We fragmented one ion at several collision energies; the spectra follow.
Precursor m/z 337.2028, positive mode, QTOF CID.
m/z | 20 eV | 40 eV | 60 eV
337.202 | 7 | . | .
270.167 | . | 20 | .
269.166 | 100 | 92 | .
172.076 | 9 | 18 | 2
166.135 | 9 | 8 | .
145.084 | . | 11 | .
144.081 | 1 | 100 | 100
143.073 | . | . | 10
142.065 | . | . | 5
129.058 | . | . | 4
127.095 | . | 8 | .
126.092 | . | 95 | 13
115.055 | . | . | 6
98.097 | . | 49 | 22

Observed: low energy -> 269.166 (C17H21N2O+) base peak; high energy -> 144.081 (C10H10N+) base peak.
Question: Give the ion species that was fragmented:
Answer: [M+H]+
Question: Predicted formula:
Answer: C20H24N4O
Question: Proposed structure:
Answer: Cc1ccc2c(CC(=O)N3CCCCC3Cn3cccn3)c[nH]c2c1
